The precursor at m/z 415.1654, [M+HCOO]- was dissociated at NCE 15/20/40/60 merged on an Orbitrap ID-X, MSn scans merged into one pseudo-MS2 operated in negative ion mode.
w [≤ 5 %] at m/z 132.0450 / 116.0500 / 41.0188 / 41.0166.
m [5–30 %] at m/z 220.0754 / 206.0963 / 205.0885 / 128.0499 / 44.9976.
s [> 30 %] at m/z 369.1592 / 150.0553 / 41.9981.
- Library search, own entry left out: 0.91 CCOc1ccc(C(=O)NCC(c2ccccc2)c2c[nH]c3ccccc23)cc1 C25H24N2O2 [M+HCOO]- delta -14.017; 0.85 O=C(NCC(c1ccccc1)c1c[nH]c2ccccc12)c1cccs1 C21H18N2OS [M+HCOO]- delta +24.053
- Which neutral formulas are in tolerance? C11H27ClN8O2S (+1.6 ppm), C24H22N2O2 (-2.5 ppm), C13H27FN4O5S (-3.8 ppm), C16H29ClF2N2OS (+4.0 ppm); 36 CHNOPSFCl formulas within 5 ppm
- Write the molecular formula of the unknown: C24H22N2O2
- Groups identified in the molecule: amide; methoxy; benzene ring; indole
- Compound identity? N-[2-(1H-indol-3-yl)-2-phenylethyl]-4-methoxybenzamide
- In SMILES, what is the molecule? COc1ccc(C(=O)NCC(c2ccccc2)c2c[nH]c3ccccc23)cc1
